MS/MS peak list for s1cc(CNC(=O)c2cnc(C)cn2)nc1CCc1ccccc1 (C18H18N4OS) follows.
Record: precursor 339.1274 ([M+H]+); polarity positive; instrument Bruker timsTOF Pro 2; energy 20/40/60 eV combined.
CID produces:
strong (>30%): 202.069 [C12H12NS+] 339.128 [C18H19N4OS+]
medium (5-30%): 70.995 91.054 [C7H7+] 132.081 168.081 169.088 204.066
CCS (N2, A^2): 176.0
